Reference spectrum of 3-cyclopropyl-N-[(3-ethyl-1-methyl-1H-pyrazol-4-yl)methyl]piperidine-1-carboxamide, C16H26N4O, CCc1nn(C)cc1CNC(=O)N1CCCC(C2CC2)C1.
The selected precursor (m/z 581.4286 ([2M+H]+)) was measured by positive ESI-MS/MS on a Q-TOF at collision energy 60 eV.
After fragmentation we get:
strong: 111.0917 [C6H11N2+] / 123.0930 [C7H11N2+] / 166.0983 [C8H12N3O+]. medium: 110.0983 [C7H12N+] / 124.1111 / 152.1082 [C9H14NO+] / 291.2197 [C16H27N4O+]. weak: 70.0656 [C4H8N+] / 83.0592 / 112.1024 [C6H12N2+] / 126.1257.
CCS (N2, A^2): 254.2
